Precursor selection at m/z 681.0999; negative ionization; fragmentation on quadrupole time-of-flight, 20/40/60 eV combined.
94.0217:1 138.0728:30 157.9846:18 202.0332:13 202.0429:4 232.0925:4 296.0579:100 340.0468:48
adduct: [2M-H]-
formula: C15H13F2NO4S
fragments: 157.9846 C6H3FO2S-; 138.0728 C8H9FN-
smiles: CCN(c1cccc(F)c1)S(=O)(=O)c1ccc(F)c(C(=O)O)c1
